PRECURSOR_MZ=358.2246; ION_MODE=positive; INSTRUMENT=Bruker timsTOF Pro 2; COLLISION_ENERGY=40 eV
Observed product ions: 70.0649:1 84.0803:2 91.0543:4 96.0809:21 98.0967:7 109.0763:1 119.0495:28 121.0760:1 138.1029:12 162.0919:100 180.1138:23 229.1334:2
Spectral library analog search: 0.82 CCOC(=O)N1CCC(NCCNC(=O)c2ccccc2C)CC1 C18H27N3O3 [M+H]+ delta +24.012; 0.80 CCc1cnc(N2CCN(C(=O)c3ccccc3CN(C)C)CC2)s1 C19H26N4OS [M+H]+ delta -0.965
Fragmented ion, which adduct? [M+H]+
Formula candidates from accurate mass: C19H27N5O2 (+2.4 ppm), C16H33F2NO3S (+6.7 ppm), C13H32ClN5O4 (+8.5 ppm), C17H26F3N5 (+9.2 ppm), C19H32FNO2S (+9.9 ppm); 29 CHNOPSFCl formulas within 10 ppm
What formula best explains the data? C19H27N5O2
The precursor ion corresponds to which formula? C19H28N5O2+
Predicted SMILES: Cc1nc(CN2CCCC(NC(=O)c3ccccc3CN(C)C)C2)no1
